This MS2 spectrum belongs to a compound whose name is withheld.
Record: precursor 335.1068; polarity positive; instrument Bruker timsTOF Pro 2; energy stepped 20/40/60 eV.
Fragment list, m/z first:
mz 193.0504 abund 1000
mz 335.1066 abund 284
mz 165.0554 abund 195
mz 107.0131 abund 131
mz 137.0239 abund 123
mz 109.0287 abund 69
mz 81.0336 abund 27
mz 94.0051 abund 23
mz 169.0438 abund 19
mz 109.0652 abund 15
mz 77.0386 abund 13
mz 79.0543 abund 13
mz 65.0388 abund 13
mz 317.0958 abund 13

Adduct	[M+H]+
Precursor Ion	C16H19N2O4S+
Formula	C16H18N2O4S
Rdbe	9
Smiles	COc1cc(C(=O)Nc2nc(C(C)C)cs2)cc2c1OCCO2
